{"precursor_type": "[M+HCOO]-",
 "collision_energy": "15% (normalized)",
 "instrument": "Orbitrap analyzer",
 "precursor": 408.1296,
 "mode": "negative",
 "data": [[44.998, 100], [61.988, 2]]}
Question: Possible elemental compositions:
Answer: C12H22FN7OS2 (+0.7 ppm), C17H16F3N5O (+1.9 ppm), C16H27Cl2N3S (+3.1 ppm); 45 CHNOPSFCl formulas within 5 ppm
Question: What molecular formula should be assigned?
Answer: C17H16F3N5O
Question: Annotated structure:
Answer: Cn1cc(C(=O)NCCc2ccn(-c3ccccc3)n2)c(C(F)(F)F)n1
